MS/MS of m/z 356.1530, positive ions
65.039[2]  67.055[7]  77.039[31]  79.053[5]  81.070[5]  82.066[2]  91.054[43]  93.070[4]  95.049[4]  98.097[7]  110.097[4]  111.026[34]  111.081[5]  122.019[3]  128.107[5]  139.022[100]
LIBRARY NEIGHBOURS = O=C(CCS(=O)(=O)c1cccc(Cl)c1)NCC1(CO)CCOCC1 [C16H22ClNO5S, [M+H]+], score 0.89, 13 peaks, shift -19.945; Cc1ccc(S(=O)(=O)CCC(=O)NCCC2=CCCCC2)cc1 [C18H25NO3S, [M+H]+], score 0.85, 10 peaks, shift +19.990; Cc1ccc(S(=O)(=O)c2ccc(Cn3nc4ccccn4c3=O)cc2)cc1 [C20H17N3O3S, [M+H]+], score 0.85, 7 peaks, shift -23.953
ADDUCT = [M+H]+
FORMULA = C17H25NO5S
SMILES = c1(C)ccc(S(=O)(=O)CCC(=O)NCC2(CO)CCOCC2)cc1
INSTRUMENT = Bruker timsTOF Pro 2
COLLISION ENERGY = 60 eV
CCS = 187.8
